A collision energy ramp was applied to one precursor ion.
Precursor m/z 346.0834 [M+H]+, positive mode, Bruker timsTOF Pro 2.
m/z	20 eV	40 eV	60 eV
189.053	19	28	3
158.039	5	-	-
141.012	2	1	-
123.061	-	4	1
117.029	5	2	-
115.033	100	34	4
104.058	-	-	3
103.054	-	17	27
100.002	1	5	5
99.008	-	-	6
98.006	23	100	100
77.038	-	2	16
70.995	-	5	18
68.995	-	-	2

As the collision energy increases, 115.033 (C4H7N2S+) gives way to 98.006 (C4H4NS+) as the dominant ion.
{"fragments": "189.053 C9H8F3O+, 115.033 C4H7N2S+, 103.054 C8H7+, 98.006 C4H4NS+, 77.038 C6H5+", "formula": "C14H14F3N3O2S", "smiles": "C(C)(NC(=O)NCc1cscn1)c1ccc(OC(F)(F)F)cc1"}
